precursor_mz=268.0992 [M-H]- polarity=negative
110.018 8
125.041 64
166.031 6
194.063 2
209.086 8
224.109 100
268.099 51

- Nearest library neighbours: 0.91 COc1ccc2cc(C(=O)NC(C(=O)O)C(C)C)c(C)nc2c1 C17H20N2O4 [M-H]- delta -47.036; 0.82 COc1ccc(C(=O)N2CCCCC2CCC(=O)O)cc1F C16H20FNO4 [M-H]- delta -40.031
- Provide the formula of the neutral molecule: C13H16FNO4
- Looking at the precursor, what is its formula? C13H15FNO4-
- Assign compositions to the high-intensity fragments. 224.109 C12H15FNO2-; 209.086 C11H12FNO2-; 125.041 C7H6FO-
- Annotation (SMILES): COc1ccc(C(=O)NC(C(=O)O)C(C)C)cc1F
- Instrument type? Bruker timsTOF Pro 2
- Energy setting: 20 eV
- Collision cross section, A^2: 166.0
